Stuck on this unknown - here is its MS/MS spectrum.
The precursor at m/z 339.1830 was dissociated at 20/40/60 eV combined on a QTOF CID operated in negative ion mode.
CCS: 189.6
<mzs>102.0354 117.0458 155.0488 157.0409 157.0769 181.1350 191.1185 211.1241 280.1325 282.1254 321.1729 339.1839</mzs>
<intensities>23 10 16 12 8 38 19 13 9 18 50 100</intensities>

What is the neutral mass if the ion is [M-H]-? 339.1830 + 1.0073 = 340.1903 Da.
Exam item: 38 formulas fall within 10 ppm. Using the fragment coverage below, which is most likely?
C19H24N4O2 +1.0 ppm, 100%
C17H29N2O3P -3.8 ppm, 81%
C12H21FN10O +5.6 ppm, 100%
C15H20N10 +8.9 ppm, 77%
Tied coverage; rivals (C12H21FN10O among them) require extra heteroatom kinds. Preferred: C19H24N4O2, +1.0 ppm, RDBE 10.
Explained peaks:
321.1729 C19H21N4O-, loss of water (H2O)
282.1254 C16H16N3O2-, loss of C3H7N
191.1185 C11H15N2O-, loss of C8H8N2O
181.1350 C10H17N2O-, loss of C9H6N2O
102.0354 C7H4N-, loss of C12H19N3O2
Taken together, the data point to 1-{2-[(4-cyanophenyl)amino]acetamido}-N-(prop-2-en-1-yl)cyclohexane-1-carboxamide (C19H24N4O2; C=CCNC(=O)C1(NC(=O)CNc2ccc(C#N)cc2)CCCCC1).
